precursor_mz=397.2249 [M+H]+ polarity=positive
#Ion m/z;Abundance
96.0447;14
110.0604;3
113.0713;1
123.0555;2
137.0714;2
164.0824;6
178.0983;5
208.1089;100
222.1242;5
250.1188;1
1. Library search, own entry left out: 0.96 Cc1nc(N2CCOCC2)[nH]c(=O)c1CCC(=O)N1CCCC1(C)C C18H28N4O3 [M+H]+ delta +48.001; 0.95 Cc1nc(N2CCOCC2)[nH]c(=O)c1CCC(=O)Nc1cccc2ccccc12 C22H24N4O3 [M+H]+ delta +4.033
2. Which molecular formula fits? C22H28N4O3
3. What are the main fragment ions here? 222.1242 C11H16N3O2+; 208.1089 C10H14N3O2+; 178.0983 C9H12N3O+; 164.0824 C8H10N3O+; 110.0604 C6H8NO+; 96.0447 C5H6NO+
4. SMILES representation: Cc1nc(N2CCOCC2)[nH]c(=O)c1CCC(=O)N1Cc2ccccc2CC1C
5. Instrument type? Bruker timsTOF Pro 2
6. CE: 60 eV
7. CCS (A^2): 206.6
